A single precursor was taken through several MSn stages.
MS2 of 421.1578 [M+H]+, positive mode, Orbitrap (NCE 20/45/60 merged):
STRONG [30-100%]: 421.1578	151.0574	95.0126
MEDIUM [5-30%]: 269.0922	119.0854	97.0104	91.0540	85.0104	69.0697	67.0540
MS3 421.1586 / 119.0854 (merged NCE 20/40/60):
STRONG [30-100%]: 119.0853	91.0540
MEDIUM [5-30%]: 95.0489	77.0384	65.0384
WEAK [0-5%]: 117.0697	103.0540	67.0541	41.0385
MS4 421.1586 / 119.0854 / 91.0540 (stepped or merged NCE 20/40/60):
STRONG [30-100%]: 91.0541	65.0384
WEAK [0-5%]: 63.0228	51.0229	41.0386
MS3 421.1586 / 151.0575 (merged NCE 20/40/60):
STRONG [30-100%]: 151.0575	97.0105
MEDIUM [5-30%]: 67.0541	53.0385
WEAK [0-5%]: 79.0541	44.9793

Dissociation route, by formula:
C24H25N2O3S+, minus C15H14N2O3S gives C9H11+, minus C2H4 gives C7H7+
C24H25N2O3S+, minus C15H14N2O3 gives C9H11S+
MolecularFormula: C24H24N2O3S
Structure, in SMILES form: O=C(c1ccco1)N1CCc2ccc(NC(=O)C3(c4cccs4)CCCC3)cc2C1
